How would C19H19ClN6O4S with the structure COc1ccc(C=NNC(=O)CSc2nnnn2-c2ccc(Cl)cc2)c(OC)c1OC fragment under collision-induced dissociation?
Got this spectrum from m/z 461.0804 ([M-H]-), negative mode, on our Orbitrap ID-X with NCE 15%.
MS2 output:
42.0092:550 61.9876:528 70.9827:98 71.9906:51 72.9746:626 151.0056:640 194.0224:31 210.9834:368 223.9800:154 224.9878:239 268.0046:39 387.0951:34 415.0896:30 418.0610:999
